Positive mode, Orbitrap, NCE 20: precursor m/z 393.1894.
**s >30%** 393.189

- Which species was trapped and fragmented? [M+H]+
- Which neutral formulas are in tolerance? C20H23F3N4O (-0.7 ppm), C17H24N6O5 (+3.3 ppm), C14H28ClF3N4O3 (+4.9 ppm); 46 CHNOPSFCl formulas within 5 ppm
- State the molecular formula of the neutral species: C20H23F3N4O
